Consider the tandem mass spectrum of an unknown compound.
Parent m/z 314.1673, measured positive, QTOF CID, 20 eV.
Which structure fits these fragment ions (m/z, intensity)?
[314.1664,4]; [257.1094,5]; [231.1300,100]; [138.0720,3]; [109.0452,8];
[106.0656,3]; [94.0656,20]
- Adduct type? [M+H]+
- Calculate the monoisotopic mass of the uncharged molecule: 313.1590
- Annotate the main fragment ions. 257.1094 C15H14FN2O+, 231.1300 C14H16FN2+, 109.0452 C7H6F+, 94.0656 C6H8N+
- Which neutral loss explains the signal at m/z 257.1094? C3H7N
- Empirical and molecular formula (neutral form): C18H20FN3O
- In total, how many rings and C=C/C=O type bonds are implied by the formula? 10
- Candidate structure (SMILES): O=C(NC1CC1)N(CCc1ccccn1)Cc1ccc(F)cc1
- Identify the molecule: 3-cyclopropyl-1-[(4-fluorophenyl)methyl]-1-[2-(pyridin-2-yl)ethyl]urea
